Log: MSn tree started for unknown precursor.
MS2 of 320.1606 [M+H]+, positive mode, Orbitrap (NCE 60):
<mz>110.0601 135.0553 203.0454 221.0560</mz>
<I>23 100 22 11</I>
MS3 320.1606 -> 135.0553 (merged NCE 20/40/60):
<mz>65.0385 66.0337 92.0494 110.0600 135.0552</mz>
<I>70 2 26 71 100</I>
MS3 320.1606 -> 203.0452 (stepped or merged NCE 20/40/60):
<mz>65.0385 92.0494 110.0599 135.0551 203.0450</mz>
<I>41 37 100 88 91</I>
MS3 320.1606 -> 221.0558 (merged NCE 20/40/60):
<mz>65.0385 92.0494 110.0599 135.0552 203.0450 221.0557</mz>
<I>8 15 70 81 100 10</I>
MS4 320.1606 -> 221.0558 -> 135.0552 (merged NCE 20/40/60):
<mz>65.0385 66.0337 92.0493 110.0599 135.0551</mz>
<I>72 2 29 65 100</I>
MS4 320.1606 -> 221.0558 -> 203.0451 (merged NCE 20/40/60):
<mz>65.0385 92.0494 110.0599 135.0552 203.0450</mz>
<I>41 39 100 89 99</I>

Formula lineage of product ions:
C16H22N3O4+ -(C9H15NO3)-> C7H7N2O+
C16H22N3O4+ -(C6H15NO)-> C10H7N2O3+
So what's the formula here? C16H21N3O4
Compound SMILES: C(C)(C)OCCCNC(=O)c1c(O)nc2cc(C)ccn2c1=O
